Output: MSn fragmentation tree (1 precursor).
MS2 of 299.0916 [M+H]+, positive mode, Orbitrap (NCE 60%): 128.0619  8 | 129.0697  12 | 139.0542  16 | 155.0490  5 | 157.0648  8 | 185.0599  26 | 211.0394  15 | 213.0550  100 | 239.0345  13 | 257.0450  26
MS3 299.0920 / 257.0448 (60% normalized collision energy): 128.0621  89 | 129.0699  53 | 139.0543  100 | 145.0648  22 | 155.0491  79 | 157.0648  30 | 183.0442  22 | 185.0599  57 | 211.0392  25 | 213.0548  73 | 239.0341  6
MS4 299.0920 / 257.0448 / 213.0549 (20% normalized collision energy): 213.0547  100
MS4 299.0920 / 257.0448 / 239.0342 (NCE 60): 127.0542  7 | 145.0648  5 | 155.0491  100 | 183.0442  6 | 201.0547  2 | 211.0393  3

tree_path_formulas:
C17H15O5+, minus C3H6 gives C14H9O5+, minus CO2 gives C13H9O3+
C17H15O5+, minus C3H6 gives C14H9O5+, minus H2O gives C14H7O4+
{"formula": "C17H14O5", "smiles": "c1(OC(C)C)ccc2c(=O)c3cc(C(=O)O)ccc3oc2c1"}
